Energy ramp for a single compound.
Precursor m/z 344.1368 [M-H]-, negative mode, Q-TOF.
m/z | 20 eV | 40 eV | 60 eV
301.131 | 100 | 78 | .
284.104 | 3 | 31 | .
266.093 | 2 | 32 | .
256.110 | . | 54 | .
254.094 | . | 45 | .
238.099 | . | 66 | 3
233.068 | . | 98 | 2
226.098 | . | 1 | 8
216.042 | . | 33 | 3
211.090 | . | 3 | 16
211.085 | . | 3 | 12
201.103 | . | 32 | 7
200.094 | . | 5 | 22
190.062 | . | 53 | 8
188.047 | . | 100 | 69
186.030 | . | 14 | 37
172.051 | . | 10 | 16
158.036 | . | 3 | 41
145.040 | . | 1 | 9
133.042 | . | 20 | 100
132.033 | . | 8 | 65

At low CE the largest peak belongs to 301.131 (C15H17N4O3-); by high CE, 133.042 (C7H5N2O-) is largest.
{"fragments": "301.131 C15H17N4O3-, 284.104 C15H14N3O3-, 266.093 C15H12N3O2-, 256.110 C14H14N3O2-, 254.094 C14H12N3O2-, 238.099 C14H12N3O-, 233.068 C10H9N4O3-, 216.042 C10H6N3O3-", "formula": "C16H19N5O4", "name": "2-[(1-cyclopentyl-2-oxo-2,3-dihydro-1H-1,3-benzodiazol-5-yl)formamido]propanediamide", "smiles": "NC(=O)C(NC(=O)c1ccc2c(c1)[nH]c(=O)n2C1CCCC1)C(N)=O"}
